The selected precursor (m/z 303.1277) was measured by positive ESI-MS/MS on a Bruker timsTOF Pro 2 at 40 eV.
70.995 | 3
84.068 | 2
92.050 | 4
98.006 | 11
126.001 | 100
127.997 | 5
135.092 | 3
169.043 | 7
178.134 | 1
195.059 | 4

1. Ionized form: [M+H]+
2. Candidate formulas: C15H18N4OS (+1.0 ppm), C16H19N2O2P (+6.6 ppm), C17H16F2N2O (-8.8 ppm), C8H23N4O4PS (+8.8 ppm); 40 CHNOPSFCl formulas within 10 ppm
3. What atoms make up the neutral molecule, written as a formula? C15H18N4OS
4. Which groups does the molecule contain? amide; tertiary amine; pyridine; piperazine; thiazole
5. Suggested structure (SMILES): Cc1ncsc1C(=O)N1CCN(Cc2ccccn2)CC1
6. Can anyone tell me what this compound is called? 1-(4-methyl-1,3-thiazole-5-carbonyl)-4-[(pyridin-2-yl)methyl]piperazine
